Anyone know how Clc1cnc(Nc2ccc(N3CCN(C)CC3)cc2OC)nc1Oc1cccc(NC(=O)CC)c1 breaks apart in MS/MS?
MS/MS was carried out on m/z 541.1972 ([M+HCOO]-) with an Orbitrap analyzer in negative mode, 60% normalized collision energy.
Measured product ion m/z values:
108.0454 = 85 C6H6NO- | 133.0407 = 9 C7H5N2O- | 134.0247 = 13 C7H4NO2- | 164.0715 = 100 C9H10NO2- | 178.0872 = 8 | 189.0666 = 8 | 316.0957 = 23 | 333.0986 = 8 C18H13N4O3-
